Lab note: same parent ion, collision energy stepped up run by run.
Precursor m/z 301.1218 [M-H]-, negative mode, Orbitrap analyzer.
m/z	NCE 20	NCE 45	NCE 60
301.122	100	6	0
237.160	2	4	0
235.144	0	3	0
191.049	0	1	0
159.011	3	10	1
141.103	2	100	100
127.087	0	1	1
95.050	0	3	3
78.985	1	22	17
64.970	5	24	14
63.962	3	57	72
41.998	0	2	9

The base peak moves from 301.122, C13H21N2O4S-, at the lowest energy to 141.103, C7H13N2O-, at the highest.
FORMULA: C13H22N2O4S
SMILES: O=C(CC1CCS(=O)(=O)C1)NNC(=O)C1CCCCC1
